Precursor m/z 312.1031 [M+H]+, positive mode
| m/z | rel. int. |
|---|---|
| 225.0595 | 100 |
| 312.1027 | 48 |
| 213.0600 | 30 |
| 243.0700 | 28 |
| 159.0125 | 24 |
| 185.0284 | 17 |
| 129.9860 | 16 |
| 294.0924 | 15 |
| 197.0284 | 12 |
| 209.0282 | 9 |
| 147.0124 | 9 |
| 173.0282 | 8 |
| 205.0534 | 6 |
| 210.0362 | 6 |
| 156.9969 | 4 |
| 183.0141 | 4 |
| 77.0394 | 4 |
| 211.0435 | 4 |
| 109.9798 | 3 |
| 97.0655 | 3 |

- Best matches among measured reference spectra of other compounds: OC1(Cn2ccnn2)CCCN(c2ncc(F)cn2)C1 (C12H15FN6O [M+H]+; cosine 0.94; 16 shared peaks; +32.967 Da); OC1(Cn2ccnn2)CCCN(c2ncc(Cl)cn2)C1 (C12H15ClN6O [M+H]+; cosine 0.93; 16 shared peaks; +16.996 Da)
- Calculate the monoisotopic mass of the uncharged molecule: 311.0949
- MolecularFormula: C13H15ClFN5O
- Fragment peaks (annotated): 243.0700 C11H13ClFN2O+, 225.0595 C11H11ClFN2+, 213.0600 C10H11ClFN2+, 185.0284 C8H7ClFN2+, 159.0125 C6H5ClFN2+
- Tentative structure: N1(c2ncc(Cl)cc2F)CCCC(O)(Cn2ccnn2)C1
- MS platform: Bruker timsTOF Pro 2
- Collision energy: stepped 20/40/60 eV
